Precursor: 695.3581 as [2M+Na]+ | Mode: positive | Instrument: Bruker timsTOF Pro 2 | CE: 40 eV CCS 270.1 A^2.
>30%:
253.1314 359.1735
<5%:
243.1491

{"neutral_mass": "336.1838", "precursor_ion": "C42H48N4NaO4+", "fragments": "359.1735 C21H24N2NaO2+, 253.1314 C14H18N2NaO+, 243.1491 C15H19N2O+", "formula": "C21H24N2O2", "rdbe": "11", "groups": "amide, benzene ring, pyridine", "smiles": "O=C(C1Cc2ccccc2O1)N(CC1CCCCC1)c1ccccn1"}
